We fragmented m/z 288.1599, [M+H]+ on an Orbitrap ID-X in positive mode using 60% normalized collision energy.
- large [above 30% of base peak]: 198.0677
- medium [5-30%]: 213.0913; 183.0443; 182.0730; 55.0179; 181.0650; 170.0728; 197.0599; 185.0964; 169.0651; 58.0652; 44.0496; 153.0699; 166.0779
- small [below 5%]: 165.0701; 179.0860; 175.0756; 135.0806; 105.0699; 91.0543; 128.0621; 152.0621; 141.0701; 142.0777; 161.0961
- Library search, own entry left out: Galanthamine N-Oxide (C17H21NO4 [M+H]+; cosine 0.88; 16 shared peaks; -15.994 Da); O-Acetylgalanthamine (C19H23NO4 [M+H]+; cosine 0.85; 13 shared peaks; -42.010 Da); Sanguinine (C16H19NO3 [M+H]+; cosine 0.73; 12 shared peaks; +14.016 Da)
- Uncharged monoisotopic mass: 287.1521
- Formulas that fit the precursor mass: C8H23FN5O3P (+1.3 ppm), C17H21NO3 (+1.7 ppm), C7H19F2N7O3 (+3.1 ppm), C12H22ClN5O (+4.7 ppm), C7H22FN7O2S (-4.7 ppm); 10 CHNOPSFCl formulas within 5 ppm
- Molecular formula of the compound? C17H21NO3
- Fragment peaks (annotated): 213.0913 C14H13O2+, 198.0677 C13H10O2+, 183.0443 C12H7O2+
- Precursor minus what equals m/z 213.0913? C3H9NO
- What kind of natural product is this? Alkaloids; Tyrosine alkaloids
- Compound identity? galanthamine
- Molecular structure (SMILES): C1=CC(O)CC2Oc3c(OC)ccc4c3C12CCN(C)C4
